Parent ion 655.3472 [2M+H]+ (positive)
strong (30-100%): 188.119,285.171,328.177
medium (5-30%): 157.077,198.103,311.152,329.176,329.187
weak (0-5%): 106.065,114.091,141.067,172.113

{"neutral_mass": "327.1695", "formula": "C17H21N5O2", "fragments": "328.177 C17H22N5O2+, 311.152 C17H19N4O2+, 285.171 C16H21N4O+, 188.119 C11H14N3+, 157.077 C10H9N2+", "smiles": "CN(Cc1cc(-c2ccccc2)[nH]n1)C(=O)C1CCCN1C(N)=O", "instrument": "Bruker timsTOF Pro 2", "collision_energy": "40 eV", "ccs": "241.5"}
